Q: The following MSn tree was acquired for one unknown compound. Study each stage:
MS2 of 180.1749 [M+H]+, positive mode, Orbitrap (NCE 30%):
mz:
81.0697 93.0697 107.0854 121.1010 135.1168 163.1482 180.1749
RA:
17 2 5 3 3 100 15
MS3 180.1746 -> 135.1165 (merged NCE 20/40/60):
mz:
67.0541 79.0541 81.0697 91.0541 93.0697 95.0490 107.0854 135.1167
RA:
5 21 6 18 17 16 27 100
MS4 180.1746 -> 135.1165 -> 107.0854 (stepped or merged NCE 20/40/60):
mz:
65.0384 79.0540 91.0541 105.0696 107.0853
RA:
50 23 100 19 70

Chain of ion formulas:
C12H22N+ -(C2H7N)-> C10H15+ -(C2H4)-> C8H11+
formula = C12H21N
smiles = CC(N)C12CC3CC(CC(C3)C1)C2
name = rimantadine
